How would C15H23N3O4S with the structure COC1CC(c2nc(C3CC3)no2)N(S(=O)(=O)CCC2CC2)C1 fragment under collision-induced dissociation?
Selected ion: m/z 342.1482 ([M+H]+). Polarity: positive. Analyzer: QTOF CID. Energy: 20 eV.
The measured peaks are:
Dominant [> 30 %]	232.101
Intermediate [5–30 %]	342.149; 168.139; 100.077
Collision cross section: 179.2
